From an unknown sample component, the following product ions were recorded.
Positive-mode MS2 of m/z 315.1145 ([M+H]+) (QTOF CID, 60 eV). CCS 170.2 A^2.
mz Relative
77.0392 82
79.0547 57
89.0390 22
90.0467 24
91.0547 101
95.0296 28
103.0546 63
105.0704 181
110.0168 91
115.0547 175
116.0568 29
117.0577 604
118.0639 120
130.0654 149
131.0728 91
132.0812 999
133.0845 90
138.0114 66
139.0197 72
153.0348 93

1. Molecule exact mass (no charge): 314.1067
2. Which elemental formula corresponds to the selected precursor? C17H16FN2O3+
3. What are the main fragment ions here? 132.0812 C9H10N+; 130.0654 C9H8N+; 117.0577 C8H7N+; 105.0704 C8H9+; 91.0547 C7H7+
4. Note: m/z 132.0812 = C9H10N+
5. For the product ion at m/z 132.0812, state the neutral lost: C8H6FNO3
6. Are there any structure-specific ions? 91.0547 = benzyl/tropylium
7. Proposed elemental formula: C17H15FN2O3
8. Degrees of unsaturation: 11
9. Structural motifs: amide, benzene ring, aryl fluoride
10. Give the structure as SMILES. NC(=O)c1c(F)cccc1OCC(=O)N1CCc2ccccc21
11. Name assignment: 2-[2-(2,3-dihydro-1H-indol-1-yl)-2-oxoethoxy]-6-fluorobenzamide
